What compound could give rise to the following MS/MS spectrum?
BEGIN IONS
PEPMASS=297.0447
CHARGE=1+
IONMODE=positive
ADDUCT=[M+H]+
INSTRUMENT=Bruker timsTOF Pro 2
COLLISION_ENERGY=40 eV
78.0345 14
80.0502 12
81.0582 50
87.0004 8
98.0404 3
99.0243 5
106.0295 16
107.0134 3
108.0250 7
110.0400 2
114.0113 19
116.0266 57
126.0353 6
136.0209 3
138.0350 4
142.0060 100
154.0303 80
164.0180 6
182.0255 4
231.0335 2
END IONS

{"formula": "C13H10ClFN2O3", "smiles": "Cn1cc(Cl)cc1C(=O)Nc1cc(C(=O)O)ccc1F"}
